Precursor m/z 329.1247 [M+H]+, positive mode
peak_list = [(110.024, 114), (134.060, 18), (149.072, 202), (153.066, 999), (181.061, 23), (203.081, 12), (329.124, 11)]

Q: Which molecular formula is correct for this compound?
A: C16H16N4O4
Q: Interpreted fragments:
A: 153.066 C7H9N2O2+, 149.072 C8H9N2O+, 110.024 C5H4NO2+
Q: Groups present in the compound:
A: amide, methoxy, benzene ring
Q: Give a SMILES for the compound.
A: c1(C(C)NC(=O)c2cc(C)no2)nc(-c2cccc(OC)c2)no1
Q: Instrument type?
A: Bruker timsTOF Pro 2
Q: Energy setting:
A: 20 eV
Q: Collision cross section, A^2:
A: 180.0
